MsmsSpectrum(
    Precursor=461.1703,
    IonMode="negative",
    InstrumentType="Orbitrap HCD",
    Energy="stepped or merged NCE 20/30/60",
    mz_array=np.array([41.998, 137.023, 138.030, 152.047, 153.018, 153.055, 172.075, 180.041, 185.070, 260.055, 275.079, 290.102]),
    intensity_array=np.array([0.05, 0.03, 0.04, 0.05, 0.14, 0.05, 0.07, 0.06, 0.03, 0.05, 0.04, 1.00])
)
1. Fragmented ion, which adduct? [M-H]-
2. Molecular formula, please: C26H26N2O6
3. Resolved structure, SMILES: o1cccc1CN(Cc1cc2ccc(C)cc2[nH]c1=O)C(=O)c1cc(OC)c(OC)c(OC)c1
